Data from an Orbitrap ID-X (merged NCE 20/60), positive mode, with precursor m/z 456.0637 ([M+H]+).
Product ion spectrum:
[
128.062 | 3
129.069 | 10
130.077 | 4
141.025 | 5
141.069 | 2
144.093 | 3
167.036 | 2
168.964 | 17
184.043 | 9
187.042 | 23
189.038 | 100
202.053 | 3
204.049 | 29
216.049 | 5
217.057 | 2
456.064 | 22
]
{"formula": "C18H17BrF3N5O", "smiles": "FC(F)(F)c1nnc2ccc(NCC3(c4cccc(Br)c4)CCOCC3)nn12"}
